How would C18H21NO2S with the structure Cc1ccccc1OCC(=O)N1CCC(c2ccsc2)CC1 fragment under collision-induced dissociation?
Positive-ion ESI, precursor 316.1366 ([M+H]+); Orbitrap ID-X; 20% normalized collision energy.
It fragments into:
MZ,Int.
121.065,5
124.034,3
149.060,5
168.084,16
180.084,7
208.079,3
209.087,4
316.137,100
